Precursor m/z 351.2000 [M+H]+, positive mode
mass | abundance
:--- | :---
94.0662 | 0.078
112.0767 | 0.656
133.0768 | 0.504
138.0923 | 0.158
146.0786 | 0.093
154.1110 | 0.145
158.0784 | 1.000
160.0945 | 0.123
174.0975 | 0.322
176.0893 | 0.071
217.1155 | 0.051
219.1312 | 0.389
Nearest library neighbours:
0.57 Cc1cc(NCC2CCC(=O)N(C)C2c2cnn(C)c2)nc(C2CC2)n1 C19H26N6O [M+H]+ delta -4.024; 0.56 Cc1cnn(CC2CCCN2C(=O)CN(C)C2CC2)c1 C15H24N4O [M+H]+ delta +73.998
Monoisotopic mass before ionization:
350.1918
Suggest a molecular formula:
C18H24F2N4O
From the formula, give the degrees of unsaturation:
8
Which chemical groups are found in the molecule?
amide; tertiary amine; benzene ring; piperidine; imidazole
Any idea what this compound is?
1-(2,2-difluoroethyl)-N-[2-(2-methyl-1H-1,3-benzodiazol-1-yl)ethyl]piperidine-4-carboxamide
Canonical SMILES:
C1CN(CC(F)F)CCC1C(=O)NCCn1c(C)nc2ccccc21
Instrument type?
Bruker timsTOF Pro 2
Which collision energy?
40 eV
CCS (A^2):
176.4
